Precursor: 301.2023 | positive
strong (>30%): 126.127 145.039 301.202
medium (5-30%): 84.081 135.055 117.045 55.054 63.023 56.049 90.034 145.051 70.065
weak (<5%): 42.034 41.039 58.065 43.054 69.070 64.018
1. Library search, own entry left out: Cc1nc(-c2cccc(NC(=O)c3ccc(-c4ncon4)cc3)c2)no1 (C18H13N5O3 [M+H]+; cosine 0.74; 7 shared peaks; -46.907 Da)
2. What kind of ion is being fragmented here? [M+H]+
3. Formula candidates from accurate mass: C17H24N4O (0.0 ppm), C17H32S2 (+1.6 ppm), C14H25FN4O2 (-3.8 ppm); 6 CHNOPSFCl formulas within 5 ppm
4. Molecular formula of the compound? C17H24N4O
5. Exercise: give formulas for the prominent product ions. 145.039 C8H5N2O+; 126.127 C8H16N+; 117.045 C7H5N2+; 84.081 C5H10N+; 70.065 C4H8N+; 63.023 C5H3+; 56.049 C3H6N+; 55.054 C4H7+
6. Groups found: amide; tertiary amine; pyridine; piperidine
7. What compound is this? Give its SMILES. c1c(C(=O)N(C)C2CCN(C(C)C)CC2)cnc2[nH]ccc12
8. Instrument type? Orbitrap ID-X, MSn scans merged into one pseudo-MS2
9. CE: stepped or merged NCE 20/30/40/60
